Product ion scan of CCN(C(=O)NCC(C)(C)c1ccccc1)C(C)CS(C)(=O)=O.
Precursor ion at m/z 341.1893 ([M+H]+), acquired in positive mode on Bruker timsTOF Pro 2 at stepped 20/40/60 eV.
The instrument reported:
166.090[100%], 72.080[23%], 86.096[9%], 95.016[7%], 91.054[6%], 168.086[5%], 341.190[2%], 121.032[2%]
Collision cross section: 176.2
